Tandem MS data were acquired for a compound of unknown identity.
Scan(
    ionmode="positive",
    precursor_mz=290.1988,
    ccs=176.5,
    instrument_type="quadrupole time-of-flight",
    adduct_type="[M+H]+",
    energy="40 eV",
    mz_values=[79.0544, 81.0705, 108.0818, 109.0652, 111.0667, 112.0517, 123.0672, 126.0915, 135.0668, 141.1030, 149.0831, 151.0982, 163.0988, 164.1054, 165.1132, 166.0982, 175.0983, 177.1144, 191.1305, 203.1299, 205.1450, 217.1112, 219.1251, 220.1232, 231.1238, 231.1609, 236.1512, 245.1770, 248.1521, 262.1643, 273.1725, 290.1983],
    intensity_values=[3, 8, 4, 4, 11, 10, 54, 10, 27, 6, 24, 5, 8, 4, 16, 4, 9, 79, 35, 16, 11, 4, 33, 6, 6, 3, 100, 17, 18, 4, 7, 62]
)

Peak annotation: 236.1512 C11H18N5O+, 177.1144 C9H13N4+, 123.0672 C5H7N4+
What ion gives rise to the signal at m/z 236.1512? C11H18N5O+
What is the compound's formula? C15H23N5O
Elucidated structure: CC1CCC(C(N)=O)CN1c1cc(NCC2CC2)ncn1
Compound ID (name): 1-{6-[(cyclopropylmethyl)amino]pyrimidin-4-yl}-6-methylpiperidine-3-carboxamide
